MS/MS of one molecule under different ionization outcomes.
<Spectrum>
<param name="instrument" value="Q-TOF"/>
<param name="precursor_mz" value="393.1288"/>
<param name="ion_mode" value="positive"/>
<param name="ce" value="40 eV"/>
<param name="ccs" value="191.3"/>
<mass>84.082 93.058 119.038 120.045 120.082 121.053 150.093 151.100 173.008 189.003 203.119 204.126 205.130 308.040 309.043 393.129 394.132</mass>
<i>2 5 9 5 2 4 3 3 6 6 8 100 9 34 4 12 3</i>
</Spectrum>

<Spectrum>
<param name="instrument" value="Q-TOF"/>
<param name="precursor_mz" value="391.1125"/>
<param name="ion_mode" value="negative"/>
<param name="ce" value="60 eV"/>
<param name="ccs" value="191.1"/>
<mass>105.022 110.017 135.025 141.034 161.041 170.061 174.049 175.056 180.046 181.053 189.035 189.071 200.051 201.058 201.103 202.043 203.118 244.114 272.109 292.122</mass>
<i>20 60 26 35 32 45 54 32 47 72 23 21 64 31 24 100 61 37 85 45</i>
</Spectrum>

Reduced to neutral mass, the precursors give 392.1215 from 393.1288 as [M+H]+; 392.1198 from 391.1125 as [M-H]-.
What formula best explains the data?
C19H21FN2O4S
Annotated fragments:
from the [M-H]- precursor, 203.118 C12H15N2O-; 201.103 C12H13N2O-; 170.061 C11H8NO-; 141.034 C10H5O-
Give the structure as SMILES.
COc1ccc(S(=O)(=O)Nc2cccc(C(=O)N3CCCCC3)c2)c(F)c1
